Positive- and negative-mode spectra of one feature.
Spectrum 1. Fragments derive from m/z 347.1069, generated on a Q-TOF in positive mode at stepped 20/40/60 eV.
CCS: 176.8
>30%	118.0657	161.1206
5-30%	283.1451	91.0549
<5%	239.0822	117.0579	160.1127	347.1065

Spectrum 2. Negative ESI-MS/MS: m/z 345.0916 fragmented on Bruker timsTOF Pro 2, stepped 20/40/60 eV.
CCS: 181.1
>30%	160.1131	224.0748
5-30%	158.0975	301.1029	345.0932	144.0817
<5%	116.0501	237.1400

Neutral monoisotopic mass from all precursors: 346.0996 from 347.1069 as [M+H]+; 346.0989 from 345.0916 as [M-H]-.
Question: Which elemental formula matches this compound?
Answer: C17H18N2O4S
Question: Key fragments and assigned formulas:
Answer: from the [M+H]+ precursor, 161.1206 C11H15N+; 118.0657 C8H8N+; 91.0549 C7H7+
Question: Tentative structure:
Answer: CC(C)C1CN(S(=O)(=O)c2cc(C(=O)O)ccn2)c2ccccc21
